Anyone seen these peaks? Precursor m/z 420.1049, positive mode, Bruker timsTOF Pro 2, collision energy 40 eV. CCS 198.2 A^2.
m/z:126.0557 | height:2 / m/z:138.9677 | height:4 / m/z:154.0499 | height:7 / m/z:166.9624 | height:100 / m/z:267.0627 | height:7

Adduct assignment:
[M+H]+
Neutral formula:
C19H21N3O4S2
Which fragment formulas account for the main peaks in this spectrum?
267.0627 C12H15N2OS2+, 166.9624 C7H3OS2+, 154.0499 C7H8NO3+
Degrees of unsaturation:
11
Substructures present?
amide; imide; pyrrolidine; thiophene
Can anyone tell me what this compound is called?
N-{1-[3-(2,5-dioxopyrrolidin-1-yl)propanoyl]pyrrolidin-3-yl}-N-methylthieno[3,2-b]thiophene-2-carboxamide
Compound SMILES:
CN(C(=O)c1cc2sccc2s1)C1CCN(C(=O)CCN2C(=O)CCC2=O)C1
